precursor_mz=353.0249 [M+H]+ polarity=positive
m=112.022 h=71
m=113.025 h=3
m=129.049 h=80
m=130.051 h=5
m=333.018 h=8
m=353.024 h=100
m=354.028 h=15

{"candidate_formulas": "C8H11F3N2O8S (-3.4 ppm), C12H11F3N2O3S2 (+3.7 ppm), C17H8N2O5S (+6.3 ppm), C9H7F3N6O4S (-7.2 ppm), C9H13ClF3N2O5P (-7.5 ppm); 146 CHNOPSFCl formulas within 10 ppm", "formula": "C12H11F3N2O3S2", "fragments": "333.018 C12H11F2N2O3S2+, 129.049 C5H9N2S+, 112.022 C5H6NS+", "name": "2-hydroxy-N-[(4-methyl-1,3-thiazol-2-yl)methyl]-5-(trifluoromethyl)benzene-1-sulfonamide", "smiles": "Cc1csc(CNS(=O)(=O)c2cc(C(F)(F)F)ccc2O)n1", "instrument": "Bruker timsTOF Pro 2", "collision_energy": "20 eV", "ccs": "174.3"}
